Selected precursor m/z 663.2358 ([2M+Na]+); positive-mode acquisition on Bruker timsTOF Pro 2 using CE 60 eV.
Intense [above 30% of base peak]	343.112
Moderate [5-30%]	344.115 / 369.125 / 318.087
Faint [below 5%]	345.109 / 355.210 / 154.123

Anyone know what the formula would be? C13H24N2O3S2. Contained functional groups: amide; sulfonamide; thioether. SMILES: O=C(NCCS(=O)(=O)N1CCSCC1)C1CCCCC1.
